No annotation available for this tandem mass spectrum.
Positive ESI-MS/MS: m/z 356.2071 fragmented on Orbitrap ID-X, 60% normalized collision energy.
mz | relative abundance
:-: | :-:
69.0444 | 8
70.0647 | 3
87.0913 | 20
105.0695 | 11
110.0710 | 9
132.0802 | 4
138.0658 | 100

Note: [M+H]+ assumed; M = 356.2071 - 1.0073 = 355.1998 Da.
Accurate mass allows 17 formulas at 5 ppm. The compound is C19H25N5O2 (-2.8 ppm, 10 rings plus double bonds).
Working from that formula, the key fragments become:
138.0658 C6H8N3O+, loss of C13H18N2O
132.0802 C9H10N+, loss of C10H16N4O2
110.0710 C5H8N3+, loss of C14H18N2O2
105.0695 C8H9+, loss of C11H17N5O2
87.0913 C4H11N2+, loss of C15H15N3O2
70.0647 C4H8N+, loss of C15H18N4O2
69.0444 C3H5N2+, loss of C16H21N3O2
Compound: Cc1ccc(CC(=O)N2CCN(C(=O)Nc3cc(C)nn3C)CC2)cc1; Formula: C19H25N5O2
